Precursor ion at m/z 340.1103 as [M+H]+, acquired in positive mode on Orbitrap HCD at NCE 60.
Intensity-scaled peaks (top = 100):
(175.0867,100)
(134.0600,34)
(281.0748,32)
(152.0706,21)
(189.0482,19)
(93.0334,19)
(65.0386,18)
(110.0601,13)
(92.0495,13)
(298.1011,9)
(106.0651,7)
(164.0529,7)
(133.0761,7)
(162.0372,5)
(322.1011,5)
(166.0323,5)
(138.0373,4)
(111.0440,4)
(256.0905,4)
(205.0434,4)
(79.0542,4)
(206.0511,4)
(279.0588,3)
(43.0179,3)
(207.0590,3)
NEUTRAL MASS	339.1041
PRECURSOR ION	C18H18N3O2S+
FRAGMENTS	281.0748 C16H13N2OS+, 189.0482 C10H9N2S+, 152.0706 C8H10NO2+, 134.0600 C8H8NO+, 93.0334 C6H5O+
FORMULA	C18H17N3O2S
RDBE	12
GROUPS	amide, benzene ring, thiophene, pyrimidine
SMILES	n1c(C)nc2sc3c(c2c1Oc1cccc(NC(C)=O)c1)CCC3
NAME	N-{3-[(2-methyl-6,7-dihydro-5H-cyclopenta[4,5]thieno[2,3-d]pyrimidin-4-yl)oxy]phenyl}acetamide
